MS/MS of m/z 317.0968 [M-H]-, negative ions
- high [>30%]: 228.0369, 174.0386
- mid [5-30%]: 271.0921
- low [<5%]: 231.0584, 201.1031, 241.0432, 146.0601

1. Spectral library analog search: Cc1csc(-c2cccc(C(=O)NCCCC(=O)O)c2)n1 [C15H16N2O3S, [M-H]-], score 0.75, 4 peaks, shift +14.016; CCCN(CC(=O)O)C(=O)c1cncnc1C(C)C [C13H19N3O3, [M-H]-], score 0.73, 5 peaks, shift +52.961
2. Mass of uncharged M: 318.1038
3. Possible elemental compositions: C16H18N2O3S (+0.8 ppm), C14H20FO5P (+2.6 ppm), C12H20ClN4O2P (+8.9 ppm), C13H19ClF4O2 (+9.8 ppm); 65 CHNOPSFCl formulas within 10 ppm
4. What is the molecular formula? C16H18N2O3S
5. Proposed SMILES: c1(C(=O)N(CCC)CC(=O)O)cccc(-c2nc(C)cs2)c1
6. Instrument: Bruker timsTOF Pro 2
7. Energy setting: 40 eV
8. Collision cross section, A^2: 182.3
